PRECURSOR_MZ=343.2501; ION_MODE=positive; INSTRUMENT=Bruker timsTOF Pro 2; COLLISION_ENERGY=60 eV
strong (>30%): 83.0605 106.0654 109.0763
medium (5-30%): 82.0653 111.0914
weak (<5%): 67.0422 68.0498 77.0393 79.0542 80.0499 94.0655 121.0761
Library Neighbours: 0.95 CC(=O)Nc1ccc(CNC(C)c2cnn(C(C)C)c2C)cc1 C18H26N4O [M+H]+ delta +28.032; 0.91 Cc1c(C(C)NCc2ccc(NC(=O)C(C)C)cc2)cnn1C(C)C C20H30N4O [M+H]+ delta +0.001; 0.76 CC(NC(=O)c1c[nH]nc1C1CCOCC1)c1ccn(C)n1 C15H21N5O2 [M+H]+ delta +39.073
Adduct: [M+H]+
Formula: C20H30N4O
Fragments: 111.0914 C6H11N2+; 109.0763 C6H9N2+; 106.0654 C7H8N+; 94.0655 C6H8N+; 83.0605 C4H7N2+; 79.0542 C6H7+; 77.0393 C6H5+; 68.0498 C4H6N+
Name: N-{4-[({1-[5-methyl-1-(propan-2-yl)-1H-pyrazol-4-yl]ethyl}amino)methyl]phenyl}butanamide
Smiles: CCCC(=O)Nc1ccc(CNC(C)c2cnn(C(C)C)c2C)cc1
